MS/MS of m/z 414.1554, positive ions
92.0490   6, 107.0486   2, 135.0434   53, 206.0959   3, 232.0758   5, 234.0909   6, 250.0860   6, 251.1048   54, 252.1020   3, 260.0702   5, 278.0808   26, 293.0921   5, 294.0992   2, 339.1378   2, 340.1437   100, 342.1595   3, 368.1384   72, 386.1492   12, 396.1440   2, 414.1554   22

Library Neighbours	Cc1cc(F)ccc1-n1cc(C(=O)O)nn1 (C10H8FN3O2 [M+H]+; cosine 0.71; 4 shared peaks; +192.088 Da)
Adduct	[M+H]+
Candidate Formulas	C23H19N5O3 (-1.6 ppm), C20H25F2NO4S (+2.1 ppm), C23H22ClF2N3 (+2.6 ppm), C16H24N5O6P (+4.1 ppm); 70 CHNOPSFCl formulas within 5 ppm
Formula	C23H19N5O3
Fragments	135.0434 C8H7O2+; 92.0490 C6H6N+
Smiles	O=C(O)c1ccc(Cn2cc(-c3ccc(C(=O)NCc4cccnc4)cc3)nn2)cc1
Instrument	Orbitrap ID-X
Collision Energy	NCE 30%
